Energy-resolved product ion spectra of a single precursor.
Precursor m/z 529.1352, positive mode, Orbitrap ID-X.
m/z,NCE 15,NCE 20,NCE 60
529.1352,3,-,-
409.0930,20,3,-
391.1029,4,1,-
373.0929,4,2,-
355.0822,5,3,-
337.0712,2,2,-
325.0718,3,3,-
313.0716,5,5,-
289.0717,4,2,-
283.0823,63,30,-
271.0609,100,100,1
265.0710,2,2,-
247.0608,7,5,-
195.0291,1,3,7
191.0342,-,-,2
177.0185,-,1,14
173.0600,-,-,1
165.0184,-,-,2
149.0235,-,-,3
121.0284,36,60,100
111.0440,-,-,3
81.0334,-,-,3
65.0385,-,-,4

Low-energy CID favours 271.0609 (C15H11O5+), whereas high-energy CID favours 121.0284 (C7H5O2+).
Adduct	[M+H]+
Formula	C26H24O12
Name	3-[2-O-(4-Hydroxybenzoyl)-beta-D-glucopyranosyl]-2,4,4',6-tetrahydroxybenzophenone
Smiles	O=C(OC1C(c2c(O)cc(O)c(C(=O)c3ccc(O)cc3)c2O)OC(CO)C(O)C1O)c1ccc(O)cc1
